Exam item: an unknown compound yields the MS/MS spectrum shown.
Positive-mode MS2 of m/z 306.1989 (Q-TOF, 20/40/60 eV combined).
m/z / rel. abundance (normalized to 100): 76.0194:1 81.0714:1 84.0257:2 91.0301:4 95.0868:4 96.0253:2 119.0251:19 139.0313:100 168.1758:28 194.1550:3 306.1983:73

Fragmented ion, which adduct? [M+H]+. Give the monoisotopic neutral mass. 305.1903. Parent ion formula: C17H25FN3O+. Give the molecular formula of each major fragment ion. 194.1550 C12H20NO+, 168.1758 C11H22N+, 139.0313 C6H4FN2O+, 119.0251 C6H3N2O+, 95.0868 C7H11+. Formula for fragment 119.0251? C6H3N2O+. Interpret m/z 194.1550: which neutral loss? C5H5FN2. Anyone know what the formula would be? C17H24FN3O. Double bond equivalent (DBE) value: 7. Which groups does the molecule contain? urea; pyridine; piperidine; aryl fluoride. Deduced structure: C1CCCC2(C1)CN(C(=O)Nc1ccc(F)nc1)CCC2C.
